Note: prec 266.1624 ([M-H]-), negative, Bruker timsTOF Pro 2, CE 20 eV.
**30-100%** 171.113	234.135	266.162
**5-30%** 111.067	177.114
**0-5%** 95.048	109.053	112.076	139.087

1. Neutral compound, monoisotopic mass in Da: 267.1695
2. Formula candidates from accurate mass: C12H21N5O2 (+0.6 ppm), C7H22ClN9 (+3.8 ppm), C10H26N3O3P (-5.6 ppm), C10H20F3N5 (+9.7 ppm); 7 CHNOPSFCl formulas within 10 ppm
3. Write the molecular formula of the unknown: C12H21N5O2
4. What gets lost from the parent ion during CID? CH4O (methanol) to 234.135
5. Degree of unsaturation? 5
6. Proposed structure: CNC(=O)C1(COC)CCCN1Cc1nc(C)n[nH]1
